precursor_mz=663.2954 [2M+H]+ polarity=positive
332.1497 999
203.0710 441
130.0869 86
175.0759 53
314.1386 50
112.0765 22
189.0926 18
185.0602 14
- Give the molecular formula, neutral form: C18H21NO5
- In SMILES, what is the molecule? O=C(O)C1CCCN(C(=O)C2CC2c2ccc3c(c2)OCCO3)C1
- Instrument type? Bruker timsTOF Pro 2
- Which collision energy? stepped 20/40/60 eV
- Collision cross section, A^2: 260.7
